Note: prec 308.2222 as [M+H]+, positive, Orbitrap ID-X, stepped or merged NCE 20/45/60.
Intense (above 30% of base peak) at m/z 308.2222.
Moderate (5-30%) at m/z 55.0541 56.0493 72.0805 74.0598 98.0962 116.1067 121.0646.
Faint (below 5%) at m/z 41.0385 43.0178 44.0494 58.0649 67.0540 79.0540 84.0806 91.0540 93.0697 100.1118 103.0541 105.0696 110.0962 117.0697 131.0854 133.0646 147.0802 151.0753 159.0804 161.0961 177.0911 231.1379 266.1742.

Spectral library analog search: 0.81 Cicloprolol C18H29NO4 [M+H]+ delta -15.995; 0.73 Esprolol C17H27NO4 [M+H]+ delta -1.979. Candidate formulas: C18H29NO3 (+0.6 ppm), C13H30ClN5O (+3.4 ppm), C12H30N5O2P (+3.9 ppm); 6 CHNOPSFCl formulas within 5 ppm. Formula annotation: C18H29NO3. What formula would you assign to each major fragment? 116.1067 C6H14NO+, 74.0598 C3H8NO+, 72.0805 C4H10N+, 56.0493 C3H6N+, 55.0541 C4H7+. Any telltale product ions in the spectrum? 91.0540 = benzyl/tropylium. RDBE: 5. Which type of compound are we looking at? Phenols / Tyrosols and derivatives. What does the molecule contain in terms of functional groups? alcohol; secondary amine; benzene ring. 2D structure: CC(C)NCC(O)COc1ccc(CCOCC2CC2)cc1. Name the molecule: Levobetaxolol.
